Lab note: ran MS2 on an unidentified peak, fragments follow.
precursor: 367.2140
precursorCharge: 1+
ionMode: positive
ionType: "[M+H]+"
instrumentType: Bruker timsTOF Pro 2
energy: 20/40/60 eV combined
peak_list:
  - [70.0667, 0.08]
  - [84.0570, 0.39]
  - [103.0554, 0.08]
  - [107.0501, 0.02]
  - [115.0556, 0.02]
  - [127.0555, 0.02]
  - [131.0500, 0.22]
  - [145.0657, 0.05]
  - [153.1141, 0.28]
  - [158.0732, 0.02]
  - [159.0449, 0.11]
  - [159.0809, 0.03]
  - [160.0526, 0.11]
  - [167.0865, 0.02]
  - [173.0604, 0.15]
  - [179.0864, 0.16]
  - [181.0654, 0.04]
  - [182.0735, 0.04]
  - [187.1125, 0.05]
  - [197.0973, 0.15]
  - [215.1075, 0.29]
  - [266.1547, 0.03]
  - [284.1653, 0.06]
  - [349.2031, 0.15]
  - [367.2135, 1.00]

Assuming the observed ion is [M+H]+, M is 367.2140 - 1.0073 = 366.2067 Da.
For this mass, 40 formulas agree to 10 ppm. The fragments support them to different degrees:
C14H26N10S +1.3 ppm, 84%
C12H28FN8O2P +2.8 ppm, 83%
C21H26N4O2 +3.1 ppm, 100%
C16H27ClN8 +5.5 ppm, 84%
C14H23FN10O +7.3 ppm, 92%
Highest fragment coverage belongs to C21H26N4O2, which deviates by +3.1 ppm and has RDBE 11.
Annotated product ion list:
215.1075 C14H15O2+, loss of C7H12N4
179.0864 C14H11+, loss of C7H16N4O2
153.1141 C7H13N4+, loss of C14H14O2
131.0500 C9H7O+, loss of C12H20N4O
84.0570 C3H6N3+, loss of C18H21NO2
The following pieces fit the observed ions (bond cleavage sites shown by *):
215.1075 *C(=O)C1CC12CC(C)(C)Oc1ccccc12
153.1141 *N1CCCC1c1nncn1C
84.0570 *c1nncn1C
Result: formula C21H26N4O2, SMILES Cn1cnnc1C1CCCN1C(=O)C1CC12CC(C)(C)Oc1ccccc12
